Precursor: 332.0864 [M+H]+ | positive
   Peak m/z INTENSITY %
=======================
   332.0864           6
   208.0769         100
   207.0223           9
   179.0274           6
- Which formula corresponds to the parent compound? C16H14FN3O2S
- Assigned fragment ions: 207.0223 C9H7N2O2S+, 179.0274 C8H7N2OS+
- Hydrogen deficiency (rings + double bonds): 11
- Identify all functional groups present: amide; benzene ring; thiophene; aryl fluoride
- Output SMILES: CN(C(=O)CCc1nc(-c2cccs2)no1)c1ccccc1F
- MS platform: Orbitrap ID-X
- CE: 15% (normalized)
